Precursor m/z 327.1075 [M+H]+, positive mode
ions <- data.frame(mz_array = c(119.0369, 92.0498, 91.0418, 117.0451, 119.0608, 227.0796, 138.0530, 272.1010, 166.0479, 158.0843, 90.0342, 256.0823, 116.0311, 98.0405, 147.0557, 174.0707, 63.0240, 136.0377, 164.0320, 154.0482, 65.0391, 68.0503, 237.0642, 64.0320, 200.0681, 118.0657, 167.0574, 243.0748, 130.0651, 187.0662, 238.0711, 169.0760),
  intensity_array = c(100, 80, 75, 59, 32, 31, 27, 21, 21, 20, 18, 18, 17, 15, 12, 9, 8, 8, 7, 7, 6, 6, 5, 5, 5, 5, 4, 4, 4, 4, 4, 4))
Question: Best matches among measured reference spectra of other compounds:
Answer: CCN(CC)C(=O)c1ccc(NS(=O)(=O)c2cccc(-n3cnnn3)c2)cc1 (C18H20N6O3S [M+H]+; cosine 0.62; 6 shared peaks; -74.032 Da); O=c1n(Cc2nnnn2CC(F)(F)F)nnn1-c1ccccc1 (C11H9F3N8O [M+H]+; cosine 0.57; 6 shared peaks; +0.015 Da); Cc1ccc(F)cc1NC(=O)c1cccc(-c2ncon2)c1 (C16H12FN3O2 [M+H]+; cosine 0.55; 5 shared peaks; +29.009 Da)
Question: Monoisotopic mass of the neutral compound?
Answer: 326.0991
Question: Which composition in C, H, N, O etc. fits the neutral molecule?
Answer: C14H13F3N4O2
Question: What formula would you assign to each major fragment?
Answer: 272.1010 C12H13F3N3O+, 166.0479 C6H7F3NO+, 147.0557 C8H7N2O+, 138.0530 C5H7F3N+, 136.0377 C5H5F3N+, 119.0608 C7H7N2+, 117.0451 C7H5N2+, 116.0311 C5H4F2N+
Question: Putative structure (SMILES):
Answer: O=C(c1ccc2cncn2c1)N1CC(C(N)=O)C(C(F)(F)F)C1
Question: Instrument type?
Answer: Bruker timsTOF Pro 2
Question: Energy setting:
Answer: 60 eV
Question: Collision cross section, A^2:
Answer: 171.2
